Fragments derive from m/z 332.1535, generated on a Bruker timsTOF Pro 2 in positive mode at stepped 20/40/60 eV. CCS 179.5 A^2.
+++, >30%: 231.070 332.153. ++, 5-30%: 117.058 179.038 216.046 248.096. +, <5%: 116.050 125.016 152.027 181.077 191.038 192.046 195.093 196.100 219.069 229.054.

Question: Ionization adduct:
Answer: [M+H]+
Question: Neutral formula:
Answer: C18H22ClN3O
Question: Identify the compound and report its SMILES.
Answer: CCC(C)C(=O)N1CCCC1c1nc(-c2ccccc2Cl)c[nH]1
Question: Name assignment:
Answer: 1-{2-[4-(2-chlorophenyl)-1H-imidazol-2-yl]pyrrolidin-1-yl}-2-methylbutan-1-one
